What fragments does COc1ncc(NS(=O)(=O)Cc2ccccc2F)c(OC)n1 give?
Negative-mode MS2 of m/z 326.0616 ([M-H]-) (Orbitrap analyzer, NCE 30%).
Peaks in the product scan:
High [above 30% of base peak]: 61.970 [NOS-] 63.962 [O2S-] 79.957 [O3S-] 113.020 153.054 [C6H7N3O2-] 217.016 [C6H7N3O4S-] 258.088 326.060 [C13H13FN3O4S-].
